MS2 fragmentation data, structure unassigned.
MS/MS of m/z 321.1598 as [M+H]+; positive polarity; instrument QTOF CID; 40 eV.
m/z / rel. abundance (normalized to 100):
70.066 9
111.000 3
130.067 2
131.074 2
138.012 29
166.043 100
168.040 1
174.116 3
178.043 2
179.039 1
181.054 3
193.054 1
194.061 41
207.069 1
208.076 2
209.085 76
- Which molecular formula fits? C15H21ClN6
- functional_groups: tertiary amine, aniline nitrogen, benzene ring, piperazine, aryl chloride
- Structure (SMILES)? c1ccc(Cl)cc1N1CCN(Cc2nnnn2CCC)CC1
